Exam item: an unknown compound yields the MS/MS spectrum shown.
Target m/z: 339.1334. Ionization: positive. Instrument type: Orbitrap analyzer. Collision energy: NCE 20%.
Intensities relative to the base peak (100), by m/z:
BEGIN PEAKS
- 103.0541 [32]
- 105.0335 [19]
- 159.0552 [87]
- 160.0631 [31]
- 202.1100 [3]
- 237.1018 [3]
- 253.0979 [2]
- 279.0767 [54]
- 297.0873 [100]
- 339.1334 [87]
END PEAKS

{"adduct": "[M+H]+", "neutral_losses": "C3H6 (propene) to 297.0873", "formula": "C19H18N2O4", "smiles": "CCCOC(=O)c1ccc(OCc2nnc(-c3ccccc3)o2)cc1", "name": "propyl 4-[(5-phenyl-1,3,4-oxadiazol-2-yl)methoxy]benzoate"}
